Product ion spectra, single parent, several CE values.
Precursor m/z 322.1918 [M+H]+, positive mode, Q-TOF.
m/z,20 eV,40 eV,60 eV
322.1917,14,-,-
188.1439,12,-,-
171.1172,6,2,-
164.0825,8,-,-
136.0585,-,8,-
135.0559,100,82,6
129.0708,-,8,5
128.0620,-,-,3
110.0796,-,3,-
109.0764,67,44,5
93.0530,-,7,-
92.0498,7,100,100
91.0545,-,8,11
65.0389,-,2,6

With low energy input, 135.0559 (C7H7N2O+) is the prominent product ion; with high energy input, 92.0498 (C6H6N+) is.
Formula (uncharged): C20H23N3O. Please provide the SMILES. O=C(NCc1ccccn1)N1CC2CCCCC21c1ccccc1.
